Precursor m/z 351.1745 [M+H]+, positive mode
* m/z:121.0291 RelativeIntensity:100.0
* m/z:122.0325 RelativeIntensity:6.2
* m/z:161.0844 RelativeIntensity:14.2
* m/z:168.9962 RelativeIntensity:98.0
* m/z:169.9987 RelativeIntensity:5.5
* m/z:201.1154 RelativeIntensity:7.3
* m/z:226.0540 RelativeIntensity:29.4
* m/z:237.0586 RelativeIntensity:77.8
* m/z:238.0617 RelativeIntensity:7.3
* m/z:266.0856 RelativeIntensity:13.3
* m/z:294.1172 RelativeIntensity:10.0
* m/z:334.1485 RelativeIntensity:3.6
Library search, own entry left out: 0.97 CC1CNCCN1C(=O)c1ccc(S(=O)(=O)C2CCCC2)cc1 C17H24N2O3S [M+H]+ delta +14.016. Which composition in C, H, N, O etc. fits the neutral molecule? C18H26N2O3S. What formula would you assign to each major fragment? 237.0586 C12H13O3S+, 226.0540 C10H12NO3S+, 168.9962 C7H5O3S+. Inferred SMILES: CC1CN(C(=O)c2ccc(S(=O)(=O)C3CCCC3)cc2)CC(C)N1. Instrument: Bruker timsTOF Pro 2. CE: 40 eV. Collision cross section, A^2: 197.8.
